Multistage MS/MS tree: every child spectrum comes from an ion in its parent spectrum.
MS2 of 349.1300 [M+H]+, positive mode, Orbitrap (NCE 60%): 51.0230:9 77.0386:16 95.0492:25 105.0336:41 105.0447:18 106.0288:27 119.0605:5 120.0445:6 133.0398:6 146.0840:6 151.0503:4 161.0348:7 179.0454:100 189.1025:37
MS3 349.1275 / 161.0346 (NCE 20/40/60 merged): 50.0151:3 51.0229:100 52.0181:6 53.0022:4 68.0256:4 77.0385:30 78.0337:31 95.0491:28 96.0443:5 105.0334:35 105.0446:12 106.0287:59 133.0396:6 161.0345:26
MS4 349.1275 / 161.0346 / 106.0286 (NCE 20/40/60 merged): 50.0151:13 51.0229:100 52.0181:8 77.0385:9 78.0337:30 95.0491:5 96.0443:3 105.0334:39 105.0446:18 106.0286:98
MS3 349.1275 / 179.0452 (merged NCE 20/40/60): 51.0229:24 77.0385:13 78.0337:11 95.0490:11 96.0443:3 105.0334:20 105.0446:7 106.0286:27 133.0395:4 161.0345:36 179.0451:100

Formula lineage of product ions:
C19H17N4O3+, minus C11H12N2O gives C8H5N2O2+, minus C2HNO gives C6H4NO+
Formula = C19H16N4O3
Smiles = C(=O)(Nc1cccc(-c2nc(C)c(C)o2)c1)c1cc(-c2ccco2)[nH]n1
